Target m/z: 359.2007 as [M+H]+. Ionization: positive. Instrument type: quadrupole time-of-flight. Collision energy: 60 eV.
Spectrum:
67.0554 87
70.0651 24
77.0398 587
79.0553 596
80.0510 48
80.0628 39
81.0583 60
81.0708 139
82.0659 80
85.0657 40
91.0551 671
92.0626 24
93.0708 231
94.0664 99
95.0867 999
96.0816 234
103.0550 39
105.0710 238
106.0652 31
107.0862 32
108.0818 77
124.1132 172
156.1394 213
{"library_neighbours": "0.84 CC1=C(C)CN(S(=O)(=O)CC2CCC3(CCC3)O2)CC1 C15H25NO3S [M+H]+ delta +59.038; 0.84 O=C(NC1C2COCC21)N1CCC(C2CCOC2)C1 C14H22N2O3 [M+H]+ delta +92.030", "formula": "C17H30N2O4S", "precursor_ion": "C17H31N2O4S+", "smiles": "COCC1(C2CCC2)CN(C(=O)NCCC2CCS(=O)(=O)CC2)C1"}
